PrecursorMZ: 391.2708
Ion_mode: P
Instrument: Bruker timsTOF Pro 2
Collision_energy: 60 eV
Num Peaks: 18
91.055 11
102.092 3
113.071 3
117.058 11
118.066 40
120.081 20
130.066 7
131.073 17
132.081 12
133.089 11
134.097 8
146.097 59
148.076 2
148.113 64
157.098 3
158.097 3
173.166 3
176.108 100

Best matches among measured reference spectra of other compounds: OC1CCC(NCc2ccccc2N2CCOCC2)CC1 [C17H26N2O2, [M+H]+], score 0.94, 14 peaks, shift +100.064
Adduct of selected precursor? [M+H]+
Q: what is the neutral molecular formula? C21H34N4O3
Label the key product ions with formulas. 176.108 C11H14NO+, 148.113 C10H14N+, 146.097 C10H12N+
Any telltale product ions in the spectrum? 91.055 = benzyl/tropylium
Structure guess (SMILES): CCC1CN(C(=O)NCc2ccccc2N2CCOCC2)CCN1CCOC
